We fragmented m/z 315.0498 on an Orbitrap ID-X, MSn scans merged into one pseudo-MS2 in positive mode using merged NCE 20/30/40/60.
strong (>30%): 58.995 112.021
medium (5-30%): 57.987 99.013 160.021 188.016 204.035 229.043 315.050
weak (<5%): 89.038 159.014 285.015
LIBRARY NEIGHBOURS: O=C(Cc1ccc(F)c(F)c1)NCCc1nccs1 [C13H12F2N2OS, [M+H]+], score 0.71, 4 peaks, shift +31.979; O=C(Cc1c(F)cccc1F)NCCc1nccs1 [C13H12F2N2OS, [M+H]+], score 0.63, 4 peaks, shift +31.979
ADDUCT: [M]+
CANDIDATE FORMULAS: C15H13N3OS2 (+1.1 ppm), C11H16ClF2NO3S (-1.3 ppm), C6H13F4N3O5S (-2.7 ppm), C10H8F3N7S (-3.3 ppm), C13H18NO2PS2 (-4.2 ppm); 36 CHNOPSFCl formulas within 5 ppm
FORMULA: C15H13N3OS2
GROUPS: amide; thiol; benzene ring; pyridine; thiazole
SMILES: O=C(NCCc1nccs1)c1cnc2c(S)cccc2c1
